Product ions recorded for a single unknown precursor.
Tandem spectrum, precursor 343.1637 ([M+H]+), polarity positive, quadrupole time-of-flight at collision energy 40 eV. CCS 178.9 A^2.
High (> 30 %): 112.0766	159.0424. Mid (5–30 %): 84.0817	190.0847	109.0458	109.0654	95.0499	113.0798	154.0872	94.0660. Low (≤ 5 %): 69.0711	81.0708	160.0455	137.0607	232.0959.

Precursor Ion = C17H22F3N2O2+
Formula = C17H21F3N2O2
Smiles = CN(C(=O)CC1CCCCC(=O)N1)C(c1ccccc1)C(F)(F)F
